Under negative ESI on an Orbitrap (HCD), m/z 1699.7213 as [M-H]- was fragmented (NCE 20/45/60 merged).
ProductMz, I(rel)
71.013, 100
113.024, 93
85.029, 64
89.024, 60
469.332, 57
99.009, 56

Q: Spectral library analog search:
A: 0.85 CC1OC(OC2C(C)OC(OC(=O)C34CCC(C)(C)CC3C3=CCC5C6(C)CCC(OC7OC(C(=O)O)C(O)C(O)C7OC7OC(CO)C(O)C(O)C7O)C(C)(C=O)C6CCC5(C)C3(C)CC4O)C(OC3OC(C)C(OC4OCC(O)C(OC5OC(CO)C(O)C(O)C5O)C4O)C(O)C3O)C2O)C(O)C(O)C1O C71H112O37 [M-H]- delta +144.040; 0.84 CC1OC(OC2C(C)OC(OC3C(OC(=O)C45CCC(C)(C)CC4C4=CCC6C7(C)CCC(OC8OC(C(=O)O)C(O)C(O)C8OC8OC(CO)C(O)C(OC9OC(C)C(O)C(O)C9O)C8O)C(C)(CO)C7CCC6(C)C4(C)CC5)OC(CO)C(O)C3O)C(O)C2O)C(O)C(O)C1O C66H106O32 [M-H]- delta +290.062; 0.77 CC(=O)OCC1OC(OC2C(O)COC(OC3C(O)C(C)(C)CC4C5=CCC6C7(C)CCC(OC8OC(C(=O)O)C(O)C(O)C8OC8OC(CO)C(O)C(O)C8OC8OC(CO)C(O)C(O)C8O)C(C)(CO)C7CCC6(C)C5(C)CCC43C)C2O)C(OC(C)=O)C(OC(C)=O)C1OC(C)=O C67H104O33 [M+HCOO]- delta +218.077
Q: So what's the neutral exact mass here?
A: 1700.7305
Q: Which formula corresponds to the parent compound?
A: C77H120O41
Q: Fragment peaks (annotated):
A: 113.024 C5H5O3-; 85.029 C4H5O2-; 71.013 C3H3O2-
Q: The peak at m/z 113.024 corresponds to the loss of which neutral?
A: C72H114O38
Q: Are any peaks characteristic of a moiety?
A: 113.024 = hexuronic-acid or hexose ring fragment
Q: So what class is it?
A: Terpene glycosides
Q: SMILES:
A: C1CC2(C(=O)OC3OC(C)C(OC(C)=O)C(O)C3OC3OC(C)C(OC4OCC(O)C(OC5OCC(O)C(O)C5O)C4O)C(OC4OC(CO)C(O)C(O)C4O)C3O)CCC(C)(C)CC2C2=CCC3C4(C)CCC(OC5OC(C(=O)O)C(O)C(OC6OCC(O)C(O)C6O)C5OC5OC(CO)C(O)C(O)C5O)C(C)(C=O)C4CCC3(C)C12C
